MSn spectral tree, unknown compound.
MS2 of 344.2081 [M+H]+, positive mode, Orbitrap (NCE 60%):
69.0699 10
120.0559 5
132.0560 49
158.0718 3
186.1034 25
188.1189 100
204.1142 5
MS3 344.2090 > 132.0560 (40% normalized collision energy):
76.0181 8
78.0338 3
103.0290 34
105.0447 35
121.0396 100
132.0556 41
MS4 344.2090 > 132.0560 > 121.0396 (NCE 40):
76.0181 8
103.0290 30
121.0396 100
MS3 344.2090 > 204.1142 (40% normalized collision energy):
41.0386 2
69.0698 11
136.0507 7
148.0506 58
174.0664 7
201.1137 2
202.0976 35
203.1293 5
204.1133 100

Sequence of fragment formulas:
C18H26N5O2+ -(C11H20N2O2)-> C7H6N3+
So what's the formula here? C18H25N5O2
Identify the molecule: N-BUTYL-N-METHYL-3-[2-(PIPERIDIN-1-YL)PYRIDIN-4-YL]-1,2,4-OXADIAZOLE-5-CARBOXAMIDE
Putative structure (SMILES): CCCCN(C)C(=O)c1nc(-c2ccnc(N3CCCCC3)c2)no1
